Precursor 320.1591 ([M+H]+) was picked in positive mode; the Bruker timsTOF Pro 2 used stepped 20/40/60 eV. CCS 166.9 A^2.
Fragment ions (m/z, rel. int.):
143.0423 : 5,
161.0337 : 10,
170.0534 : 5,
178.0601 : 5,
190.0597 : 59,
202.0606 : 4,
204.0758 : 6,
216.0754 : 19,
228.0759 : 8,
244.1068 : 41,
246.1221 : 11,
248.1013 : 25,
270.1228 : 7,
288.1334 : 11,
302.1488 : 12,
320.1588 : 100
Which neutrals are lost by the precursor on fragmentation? H2O (water) to 302.1488; CH4O (methanol) to 288.1334; C3H6O2 (C3H6O2 (methyl acetate or propionic acid)) to 246.1221
Identify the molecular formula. C14H20F3N3O2
Putative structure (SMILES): COCC1CN(c2nc(C)cc(C(F)(F)F)n2)CC(C)(C)O1
Substance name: 6-(methoxymethyl)-2,2-dimethyl-4-[4-methyl-6-(trifluoromethyl)pyrimidin-2-yl]morpholine
